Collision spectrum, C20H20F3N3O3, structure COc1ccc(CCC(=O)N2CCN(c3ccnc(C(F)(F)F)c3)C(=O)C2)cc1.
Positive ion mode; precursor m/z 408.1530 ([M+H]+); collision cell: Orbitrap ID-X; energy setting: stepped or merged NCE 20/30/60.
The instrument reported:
major, above 30% of base peak	121.0646 189.0634 218.0902 364.1630 380.1580 408.1528
moderate, 5-30%	56.0492 148.0367 161.0446 163.0477 175.0478 217.1337 246.0848
minor, below 5%	71.0600 85.0758 187.0679 202.0588 202.1100 242.0900
